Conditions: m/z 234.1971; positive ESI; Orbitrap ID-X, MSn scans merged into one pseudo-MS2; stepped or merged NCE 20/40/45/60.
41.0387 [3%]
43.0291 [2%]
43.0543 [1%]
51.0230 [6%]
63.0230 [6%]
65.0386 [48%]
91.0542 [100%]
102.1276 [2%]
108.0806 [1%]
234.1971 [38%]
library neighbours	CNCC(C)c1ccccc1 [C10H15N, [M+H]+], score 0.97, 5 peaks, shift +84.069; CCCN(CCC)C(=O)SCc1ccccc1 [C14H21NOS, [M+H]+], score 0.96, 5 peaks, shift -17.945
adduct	[M+H]+
candidate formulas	C11H24FN3O (-2.2 ppm), C14H23N3 (+2.7 ppm)
formula	C14H23N3
smiles	CCCCCCNC(N)=NCc1ccccc1
name	1-Benzyl-3-hexylguanidine
